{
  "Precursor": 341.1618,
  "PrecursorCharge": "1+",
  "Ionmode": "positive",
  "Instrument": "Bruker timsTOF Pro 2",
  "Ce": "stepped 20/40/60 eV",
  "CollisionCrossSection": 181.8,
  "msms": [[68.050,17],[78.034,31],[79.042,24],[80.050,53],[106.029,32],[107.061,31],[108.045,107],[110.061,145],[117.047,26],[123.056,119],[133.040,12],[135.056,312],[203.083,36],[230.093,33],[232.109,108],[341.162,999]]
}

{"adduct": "[M+H]+", "precursor_ion": "C18H21N4O3+", "fragments": "232.109 C12H14N3O2+, 135.056 C7H7N2O+, 123.056 C6H7N2O+, 110.061 C6H8NO+, 108.045 C6H6NO+", "formula": "C18H20N4O3", "rdbe": "11", "smiles": "Cc1noc(C)c1CN(Cc1c(C)noc1C)C(=O)c1cccnc1"}
